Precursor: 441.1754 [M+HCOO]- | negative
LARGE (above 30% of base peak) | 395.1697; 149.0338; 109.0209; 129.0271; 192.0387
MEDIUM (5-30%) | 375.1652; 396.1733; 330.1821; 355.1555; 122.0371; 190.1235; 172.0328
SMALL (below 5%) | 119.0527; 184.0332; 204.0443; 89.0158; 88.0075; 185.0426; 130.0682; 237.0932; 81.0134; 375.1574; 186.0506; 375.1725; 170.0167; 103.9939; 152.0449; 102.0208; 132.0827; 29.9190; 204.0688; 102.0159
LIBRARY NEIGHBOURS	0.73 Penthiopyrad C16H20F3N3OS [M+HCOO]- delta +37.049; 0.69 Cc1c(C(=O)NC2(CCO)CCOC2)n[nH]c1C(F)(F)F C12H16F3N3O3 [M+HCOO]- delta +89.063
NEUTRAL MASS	396.1773
CANDIDATE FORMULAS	C19H23F3N4O2 (-0.3 ppm), C10H26F2N6O8 (-2.1 ppm), C25H21FN4 (+5.5 ppm), C20H30ClN2O2P (+9.7 ppm); 102 CHNOPSFCl formulas within 10 ppm
FORMULA	C19H23F3N4O2
FRAGMENTS	395.1697 C19H22F3N4O2-; 355.1555 C19H20FN4O2-; 192.0387 C6H5F3N3O-; 190.1235 C12H16NO-; 172.0328 C6H4F2N3O-; 149.0338 C5H4F3N2-; 129.0271 C5H3F2N2-; 109.0209 C5H2FN2-
NEUTRAL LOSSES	CH2O2 (formic acid from the adduct) to 395.1697
SMILES	Cc1cccc(C(CNC(=O)c2cnn(CC(F)(F)F)c2)N2CCOCC2)c1
INSTRUMENT	Bruker timsTOF Pro 2
COLLISION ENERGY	40 eV
CCS	203.5
